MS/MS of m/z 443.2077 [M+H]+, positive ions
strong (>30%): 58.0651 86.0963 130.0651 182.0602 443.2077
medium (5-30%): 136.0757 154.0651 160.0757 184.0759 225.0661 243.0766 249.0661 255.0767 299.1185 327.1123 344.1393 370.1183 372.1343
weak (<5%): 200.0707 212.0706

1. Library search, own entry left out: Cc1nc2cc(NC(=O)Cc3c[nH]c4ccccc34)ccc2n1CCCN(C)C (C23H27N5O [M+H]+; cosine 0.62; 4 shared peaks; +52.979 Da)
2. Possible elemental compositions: C26H26N4O3 (-0.2 ppm), C12H28F5N8O2P (+2.5 ppm), C26H29ClF2N2 (+3.8 ppm), C14H30N6O10 (-4.3 ppm); 79 CHNOPSFCl formulas within 5 ppm
3. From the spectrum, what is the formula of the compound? C26H26N4O3
4. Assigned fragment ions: 130.0651 C9H8N+, 86.0963 C5H12N+, 58.0651 C3H8N+
5. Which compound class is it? N-alkylindoles
6. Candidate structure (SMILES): COc1ccc2c(c1)c(C1=C(c3c[nH]c4ccccc34)C(=O)NC1=O)cn2CCCN(C)C
7. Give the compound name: 3-[1-[3-(Dimethylamino)propyl]-5-methoxy-1H-indol-3-yl]-4-(1H-indol-3-yl)-1H-pyrrole-2,5-dione
8. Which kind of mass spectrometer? Orbitrap ID-X
9. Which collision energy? stepped or merged NCE 20/45/60
